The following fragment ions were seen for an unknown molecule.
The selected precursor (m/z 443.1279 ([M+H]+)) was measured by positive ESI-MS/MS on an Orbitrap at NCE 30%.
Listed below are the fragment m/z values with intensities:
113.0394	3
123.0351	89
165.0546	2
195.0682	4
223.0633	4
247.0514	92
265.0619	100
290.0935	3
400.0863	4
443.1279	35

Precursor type [M+H]+; M(neutral) = 443.1279 - 1.0073 = 442.1206 Da.
Of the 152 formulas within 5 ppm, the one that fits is C22H20ClFN4O3 (-0.4 ppm, RDBE 14).
Major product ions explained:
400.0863 C20H16ClFN3O3+, loss of C2H5N
247.0514 C12H8FN2O3+, loss of C10H13ClN2
223.0633 C11H12ClN2O+, loss of C11H9FN2O2
195.0682 C10H12ClN2+, loss of C12H9FN2O3
Each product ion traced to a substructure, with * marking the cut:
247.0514 *C(=O)c1nn(-c2ccc(F)cc2)c(=O)cc1OC
223.0633 *C(=O)N1CCN(c2cccc(Cl)c2)CC1
195.0682 *N1CCN(c2cccc(Cl)c2)CC1
Final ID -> COc1cc(=O)n(-c2ccc(F)cc2)nc1C(=O)N1CCN(c2cccc(Cl)c2)CC1 | C22H20ClFN4O3
